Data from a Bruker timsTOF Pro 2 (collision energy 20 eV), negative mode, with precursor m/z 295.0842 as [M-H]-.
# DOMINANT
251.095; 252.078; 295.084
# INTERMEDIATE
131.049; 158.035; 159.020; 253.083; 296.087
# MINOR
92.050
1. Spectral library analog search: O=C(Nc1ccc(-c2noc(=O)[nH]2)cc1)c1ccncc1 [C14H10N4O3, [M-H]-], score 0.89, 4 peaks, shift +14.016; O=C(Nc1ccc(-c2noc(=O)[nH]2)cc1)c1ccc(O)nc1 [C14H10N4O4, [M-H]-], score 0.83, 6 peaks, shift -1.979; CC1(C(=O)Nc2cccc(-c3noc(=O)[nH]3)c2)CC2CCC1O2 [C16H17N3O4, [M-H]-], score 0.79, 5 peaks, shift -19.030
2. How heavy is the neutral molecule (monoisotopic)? 296.0909
3. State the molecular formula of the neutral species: C15H12N4O3
4. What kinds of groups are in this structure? amide, benzene ring, pyridine
5. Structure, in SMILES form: Cc1ccc(C(=O)Nc2ccc(-c3noc(=O)[nH]3)cc2)cn1
